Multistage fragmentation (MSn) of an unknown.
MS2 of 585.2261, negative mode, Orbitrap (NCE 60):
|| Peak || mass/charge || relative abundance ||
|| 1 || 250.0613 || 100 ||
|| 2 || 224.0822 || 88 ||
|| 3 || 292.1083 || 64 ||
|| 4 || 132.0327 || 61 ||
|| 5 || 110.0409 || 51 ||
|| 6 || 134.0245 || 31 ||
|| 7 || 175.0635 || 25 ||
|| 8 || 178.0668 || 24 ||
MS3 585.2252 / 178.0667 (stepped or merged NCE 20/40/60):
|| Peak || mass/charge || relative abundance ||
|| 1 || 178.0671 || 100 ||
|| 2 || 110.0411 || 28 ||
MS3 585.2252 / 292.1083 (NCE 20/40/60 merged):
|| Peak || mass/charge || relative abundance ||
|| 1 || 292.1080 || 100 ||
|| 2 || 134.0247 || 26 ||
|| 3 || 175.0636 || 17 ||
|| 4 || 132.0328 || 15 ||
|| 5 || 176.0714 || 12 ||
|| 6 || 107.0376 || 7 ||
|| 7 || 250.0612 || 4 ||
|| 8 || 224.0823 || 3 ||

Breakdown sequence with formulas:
C31H30FN6O5-, minus C14H16FN3O3 gives C17H14N3O2-
{"adduct": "[M-H]-", "formula": "C31H31FN6O5", "smiles": "O=C(NCCN1CCOCC1)c1cc2c(Oc3ccc(NC(=O)C4(C(=O)Nc5ccc(F)cc5)CC4)cc3)ccnc2[nH]1", "name": "Tyrosine kinase inhibitor"}
